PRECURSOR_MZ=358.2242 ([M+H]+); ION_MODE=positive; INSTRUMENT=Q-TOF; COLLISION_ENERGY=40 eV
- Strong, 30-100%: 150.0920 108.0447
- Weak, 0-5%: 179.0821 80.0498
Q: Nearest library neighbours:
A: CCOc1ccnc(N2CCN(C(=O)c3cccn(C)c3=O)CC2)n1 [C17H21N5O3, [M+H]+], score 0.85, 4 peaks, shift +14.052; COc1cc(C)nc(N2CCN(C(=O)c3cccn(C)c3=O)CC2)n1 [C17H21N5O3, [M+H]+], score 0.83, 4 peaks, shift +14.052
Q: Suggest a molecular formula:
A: C19H27N5O2
Q: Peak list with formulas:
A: 150.0920 C9H12NO+; 108.0447 C6H6NO+
Q: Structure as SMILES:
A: Cc1c(C(=O)NC2CCC(=O)N(C)C2c2ccnn2C)ccn1C(C)C
